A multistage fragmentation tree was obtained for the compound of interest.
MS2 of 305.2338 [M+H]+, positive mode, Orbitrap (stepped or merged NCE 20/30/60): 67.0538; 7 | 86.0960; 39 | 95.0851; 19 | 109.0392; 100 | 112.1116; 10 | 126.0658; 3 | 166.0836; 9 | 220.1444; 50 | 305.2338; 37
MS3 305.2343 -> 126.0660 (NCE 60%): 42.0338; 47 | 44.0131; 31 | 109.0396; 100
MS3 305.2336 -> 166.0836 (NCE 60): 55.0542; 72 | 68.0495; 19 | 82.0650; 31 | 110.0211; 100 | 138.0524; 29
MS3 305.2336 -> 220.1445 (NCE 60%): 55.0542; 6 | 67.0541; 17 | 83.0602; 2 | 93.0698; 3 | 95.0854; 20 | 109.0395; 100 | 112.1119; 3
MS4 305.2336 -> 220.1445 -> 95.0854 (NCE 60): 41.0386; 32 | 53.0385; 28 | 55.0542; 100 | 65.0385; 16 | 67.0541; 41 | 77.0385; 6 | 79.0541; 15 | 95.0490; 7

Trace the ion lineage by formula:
C17H29N4O+ -(C12H21N)-> C5H8N3O+
C17H29N4O+ -(C5H11N)-> C12H18N3O+ -(C5H7N3O)-> C7H11+
FORMULA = C17H28N4O
SMILES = Cc1[nH]ncc1C(=O)NCC1(N2CCCCC2)CCCCC1
